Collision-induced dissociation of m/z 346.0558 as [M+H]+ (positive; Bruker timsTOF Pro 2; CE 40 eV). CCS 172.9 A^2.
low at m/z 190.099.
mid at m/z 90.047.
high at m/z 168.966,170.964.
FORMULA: C16H16BrN3O
FRAGMENTS: 190.099 C10H12N3O+; 168.966 C7H6Br+; 90.047 C7H6+
GROUPS: nitrile, benzene ring, pyridine, aryl bromide
SMILES: N#CCCCOc1cccnc1NCc1ccc(Br)cc1
